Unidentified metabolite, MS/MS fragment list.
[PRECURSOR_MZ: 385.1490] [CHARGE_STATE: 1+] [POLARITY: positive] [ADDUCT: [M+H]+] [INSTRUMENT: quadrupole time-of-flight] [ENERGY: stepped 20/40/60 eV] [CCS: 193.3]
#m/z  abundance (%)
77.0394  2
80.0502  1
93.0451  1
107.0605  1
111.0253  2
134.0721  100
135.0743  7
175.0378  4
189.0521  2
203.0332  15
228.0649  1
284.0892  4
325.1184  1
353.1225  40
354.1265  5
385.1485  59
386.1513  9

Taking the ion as [M+H]+, the neutral mass is 385.1490 - 1.0073 = 384.1417 Da.
Neutral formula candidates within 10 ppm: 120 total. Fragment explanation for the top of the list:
C12H17FN10O4 -0.3 ppm, 93%
C19H23ClF2N2O2 +0.3 ppm, 93%
C10H19F3N10OS +0.3 ppm, 95%
C17H19F3N4O3 +2.1 ppm, 95%
C15H16N10O3 +2.7 ppm, 94%
Tie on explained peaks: C17H19F3N4O3 vs C10H19F3N10OS. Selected C17H19F3N4O3 at +2.1 ppm, RDBE 9.
Taking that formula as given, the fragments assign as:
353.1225 C16H16F3N4O2+, loss of methanol (CH4O)
203.0332 C9H6F3O2+, loss of C8H14N4O
Which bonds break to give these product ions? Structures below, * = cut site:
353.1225 *Cc1nc2n(n1)CC(NC(=O)c1cccc(OCC(F)(F)F)c1)CC2
203.0332 *C(=O)c1cccc(OCC(F)(F)F)c1
Answer: N-[2-(methoxymethyl)-5H,6H,7H,8H-[1,2,4]triazolo[1,5-a]pyridin-6-yl]-3-(2,2,2-trifluoroethoxy)benzamide; C17H19F3N4O3; COCc1nc2n(n1)CC(NC(=O)c1cccc(OCC(F)(F)F)c1)CC2
